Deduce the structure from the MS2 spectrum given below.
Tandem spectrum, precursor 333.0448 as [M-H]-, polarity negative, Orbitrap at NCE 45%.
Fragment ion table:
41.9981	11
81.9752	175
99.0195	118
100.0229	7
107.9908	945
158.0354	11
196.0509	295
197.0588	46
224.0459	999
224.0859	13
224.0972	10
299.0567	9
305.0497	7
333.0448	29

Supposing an [M-H]- ion, M works out to 333.0448 + 1.0073 = 334.0521 Da.
formula_candidates=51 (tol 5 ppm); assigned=C17H10N4O2S; error=-1.1 ppm; rdbe=15
MS2 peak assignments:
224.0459 C12H6N3O2-, loss of C5H3NS
197.0588 C11H7N3O-, loss of C6H2NOS
196.0509 C11H6N3O-, loss of C6H3NOS
107.9908 C5H2NS-, loss of C12H7N3O2
Assign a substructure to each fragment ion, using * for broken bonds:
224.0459 *C(=O)Nc1ccc2nc(-c3ccco3)[nH]c2c1
197.0588 *Nc1ccc2nc(-c3ccco3)[nH]c2c1
196.0509 *Nc1ccc2nc(-c3ccco3)[nH]c2c1
107.9908 *c1sccc1C#N
Structure: c1csc(C(=O)Nc2ccc3nc(-c4ccco4)[nH]c3c2)c1C#N (C17H10N4O2S).
